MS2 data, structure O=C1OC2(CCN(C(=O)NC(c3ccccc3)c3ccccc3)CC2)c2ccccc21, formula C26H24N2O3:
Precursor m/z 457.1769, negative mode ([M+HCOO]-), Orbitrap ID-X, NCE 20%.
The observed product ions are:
over 30%:
44.9976 202.0863 411.1707
